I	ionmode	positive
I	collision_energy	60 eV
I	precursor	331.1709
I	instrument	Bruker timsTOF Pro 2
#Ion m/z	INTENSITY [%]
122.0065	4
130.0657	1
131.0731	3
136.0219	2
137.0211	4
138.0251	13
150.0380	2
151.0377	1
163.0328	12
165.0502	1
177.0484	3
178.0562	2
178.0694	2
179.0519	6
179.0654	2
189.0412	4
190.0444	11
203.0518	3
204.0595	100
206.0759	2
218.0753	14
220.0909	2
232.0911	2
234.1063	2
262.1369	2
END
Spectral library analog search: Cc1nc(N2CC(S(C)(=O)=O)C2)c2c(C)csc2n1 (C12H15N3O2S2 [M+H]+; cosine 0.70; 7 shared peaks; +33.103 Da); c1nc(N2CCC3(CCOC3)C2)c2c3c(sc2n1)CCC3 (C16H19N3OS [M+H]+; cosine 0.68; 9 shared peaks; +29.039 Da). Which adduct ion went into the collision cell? [M+H]+. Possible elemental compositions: C16H22N6S (+2.9 ppm), C14H25F3O5 (-5.4 ppm), C13H28FO6P (+8.7 ppm), C10H27ClN6O2S (+9.5 ppm); 44 CHNOPSFCl formulas within 10 ppm. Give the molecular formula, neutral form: C16H22N6S. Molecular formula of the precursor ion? C16H23N6S+. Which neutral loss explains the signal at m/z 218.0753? C5H11N3. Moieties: thiophene; pyrimidine. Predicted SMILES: n1cncn1CC(C)Nc1nc(C)nc2scc(CC(C)C)c12. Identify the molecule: 2-methyl-5-(2-methylpropyl)-N-[1-(1H-1,2,4-triazol-1-yl)propan-2-yl]thieno[2,3-d]pyrimidin-4-amine.
